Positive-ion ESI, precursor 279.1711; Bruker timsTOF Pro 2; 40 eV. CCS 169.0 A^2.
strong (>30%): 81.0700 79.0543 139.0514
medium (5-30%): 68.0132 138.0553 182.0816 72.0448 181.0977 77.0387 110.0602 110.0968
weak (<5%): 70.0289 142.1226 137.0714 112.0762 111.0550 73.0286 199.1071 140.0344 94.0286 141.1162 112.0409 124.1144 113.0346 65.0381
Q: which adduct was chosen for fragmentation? [M+H]+
Molecular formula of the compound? C15H22N2O3
Which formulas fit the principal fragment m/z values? 139.0514 C6H7N2O2+; 138.0553 C7H8NO2+; 81.0700 C6H9+; 79.0543 C6H7+; 68.0132 C3H2NO+
Double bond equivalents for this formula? 6
Give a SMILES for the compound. C1N(C(=O)c2cc(C(C)C)no2)CCOC12CCCC2
